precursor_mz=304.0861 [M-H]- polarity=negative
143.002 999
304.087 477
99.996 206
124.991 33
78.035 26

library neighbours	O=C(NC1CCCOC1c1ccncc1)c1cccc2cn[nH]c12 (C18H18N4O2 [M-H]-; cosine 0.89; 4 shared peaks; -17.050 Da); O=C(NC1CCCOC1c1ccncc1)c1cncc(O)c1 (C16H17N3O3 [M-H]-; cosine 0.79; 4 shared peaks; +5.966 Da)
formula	C15H16ClN3O2
fragments	143.002 C5H4ClN2O-, 124.991 C5H2ClN2-, 99.996 C4H3ClN-
groups	amide, pyridine, aryl chloride
smiles	O=C(NC1CCCOC1c1ccncc1)c1cc(Cl)c[nH]1
instrument	Bruker timsTOF Pro 2
collision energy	stepped 20/40/60 eV
ccs	172.4
